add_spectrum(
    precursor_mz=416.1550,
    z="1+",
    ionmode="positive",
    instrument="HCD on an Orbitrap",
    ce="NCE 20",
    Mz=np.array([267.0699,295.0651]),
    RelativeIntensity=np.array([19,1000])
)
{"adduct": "[M+H]+", "neutral_mass": "415.1467", "precursor_ion": "C23H22N5OS+", "fragments": "295.0651 C15H11N4OS+", "formula": "C23H21N5OS", "rdbe": "16", "groups": "amide, thioether, benzene ring, pyrazole", "smiles": "Cc1ccc(NC(=O)CSc2ccc(-c3ccc(-n4cccn4)cc3)nn2)c(C)c1"}
